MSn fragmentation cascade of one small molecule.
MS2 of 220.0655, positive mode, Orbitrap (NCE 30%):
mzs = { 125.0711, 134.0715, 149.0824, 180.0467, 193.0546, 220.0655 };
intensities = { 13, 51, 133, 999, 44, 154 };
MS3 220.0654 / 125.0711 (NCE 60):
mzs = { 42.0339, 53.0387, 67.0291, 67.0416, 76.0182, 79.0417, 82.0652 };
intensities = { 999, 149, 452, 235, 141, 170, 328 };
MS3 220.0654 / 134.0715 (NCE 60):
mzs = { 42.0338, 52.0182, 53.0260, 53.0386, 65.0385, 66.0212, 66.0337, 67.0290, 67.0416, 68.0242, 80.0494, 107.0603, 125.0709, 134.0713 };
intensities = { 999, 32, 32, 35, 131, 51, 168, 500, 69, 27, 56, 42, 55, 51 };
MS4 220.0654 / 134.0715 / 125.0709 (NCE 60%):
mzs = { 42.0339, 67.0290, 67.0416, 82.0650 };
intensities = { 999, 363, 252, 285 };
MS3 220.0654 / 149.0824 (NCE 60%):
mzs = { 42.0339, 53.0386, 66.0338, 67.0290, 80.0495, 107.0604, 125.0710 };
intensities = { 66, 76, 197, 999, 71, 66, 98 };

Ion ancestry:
C9H10N5S+, minus C2HNS gives C7H9N4+
{"adduct": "[M+H]+", "formula": "C9H9N5S", "smiles": "Cc1cc(C)n2nc(SCC#N)nc2n1"}
